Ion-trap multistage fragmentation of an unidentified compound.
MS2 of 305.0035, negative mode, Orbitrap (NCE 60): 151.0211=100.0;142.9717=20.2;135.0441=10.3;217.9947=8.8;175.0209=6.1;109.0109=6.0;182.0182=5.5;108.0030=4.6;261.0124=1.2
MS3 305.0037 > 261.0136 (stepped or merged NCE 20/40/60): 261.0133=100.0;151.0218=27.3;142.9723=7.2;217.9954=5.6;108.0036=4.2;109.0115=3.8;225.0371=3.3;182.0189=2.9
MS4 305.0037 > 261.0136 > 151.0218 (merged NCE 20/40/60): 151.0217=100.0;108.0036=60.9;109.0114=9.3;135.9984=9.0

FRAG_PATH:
C15H10ClO3S- -(CO2)-> C14H10ClOS- -(C6H3Cl)-> C8H7OS-
- Adduct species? [M-H]-
- Deduce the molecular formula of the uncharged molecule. C15H11ClO3S
- Report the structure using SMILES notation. CC(=O)c1ccc(Sc2ccc(Cl)cc2C(=O)O)cc1
